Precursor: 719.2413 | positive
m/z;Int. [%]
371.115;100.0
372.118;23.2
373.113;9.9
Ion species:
[2M+Na]+
Mass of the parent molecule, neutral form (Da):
348.1256
Formula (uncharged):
C16H20N4O3S
Which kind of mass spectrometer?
Bruker timsTOF Pro 2
Which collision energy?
20 eV
Collision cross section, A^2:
260.1
